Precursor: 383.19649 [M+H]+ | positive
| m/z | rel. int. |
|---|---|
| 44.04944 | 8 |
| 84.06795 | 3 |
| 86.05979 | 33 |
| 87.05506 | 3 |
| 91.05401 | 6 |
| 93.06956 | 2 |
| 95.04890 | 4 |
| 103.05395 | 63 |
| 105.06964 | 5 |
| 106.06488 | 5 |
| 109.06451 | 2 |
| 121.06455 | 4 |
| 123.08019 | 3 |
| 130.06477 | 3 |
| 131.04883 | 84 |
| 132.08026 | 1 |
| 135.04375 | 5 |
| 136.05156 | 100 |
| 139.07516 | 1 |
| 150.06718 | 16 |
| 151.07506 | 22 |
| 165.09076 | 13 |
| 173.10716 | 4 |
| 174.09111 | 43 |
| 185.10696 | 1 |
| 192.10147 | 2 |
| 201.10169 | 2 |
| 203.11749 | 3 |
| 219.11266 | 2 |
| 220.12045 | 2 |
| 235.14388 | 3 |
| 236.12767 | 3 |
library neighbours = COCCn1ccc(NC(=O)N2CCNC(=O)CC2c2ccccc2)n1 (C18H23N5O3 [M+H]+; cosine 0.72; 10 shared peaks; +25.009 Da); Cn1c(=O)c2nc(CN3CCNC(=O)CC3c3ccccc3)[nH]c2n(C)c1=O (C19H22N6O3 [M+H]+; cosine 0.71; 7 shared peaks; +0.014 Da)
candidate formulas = C22H26N2O4 (-0.1 ppm), C16H27N6O3P (+2.6 ppm), C19H27FN2O5 (-3.1 ppm), C15H23F5N6 (-3.2 ppm); 36 CHNOPSFCl formulas within 5 ppm
formula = C22H26N2O4
diagnostic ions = 91.05401 = benzyl/tropylium
smiles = COc1cccc(CCC(=O)N2CCNC(=O)CC2c2ccccc2)c1OC
instrument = Orbitrap ID-X
collision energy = NCE 60
